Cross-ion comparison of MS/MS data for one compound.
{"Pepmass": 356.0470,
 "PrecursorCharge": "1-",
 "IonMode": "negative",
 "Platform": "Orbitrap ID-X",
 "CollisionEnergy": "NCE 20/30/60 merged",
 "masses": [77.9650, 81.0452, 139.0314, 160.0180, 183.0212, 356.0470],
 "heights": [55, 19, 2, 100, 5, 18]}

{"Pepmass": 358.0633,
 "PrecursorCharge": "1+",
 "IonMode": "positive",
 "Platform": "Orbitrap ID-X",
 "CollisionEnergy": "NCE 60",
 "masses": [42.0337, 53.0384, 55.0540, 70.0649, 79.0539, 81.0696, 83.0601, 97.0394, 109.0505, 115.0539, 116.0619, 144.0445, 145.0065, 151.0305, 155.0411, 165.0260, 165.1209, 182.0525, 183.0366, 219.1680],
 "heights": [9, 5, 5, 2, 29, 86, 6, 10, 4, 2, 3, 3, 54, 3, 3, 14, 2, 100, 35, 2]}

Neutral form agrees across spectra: 357.0543 from 356.0470 as [M-H]-; 357.0560 from 358.0633 as [M+H]+.
Question: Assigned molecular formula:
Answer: C14H16ClN3O4S
Question: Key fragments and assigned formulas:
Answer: from the [M-H]- precursor, 183.0212 C9H8ClO2-; 160.0180 C4H6N3O2S-; 81.0452 C4H5N2-; 77.9650 NO2S-
Question: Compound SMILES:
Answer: Cn1cc(S(=O)(=O)NCC(Cc2cccc(Cl)c2)C(=O)O)cn1
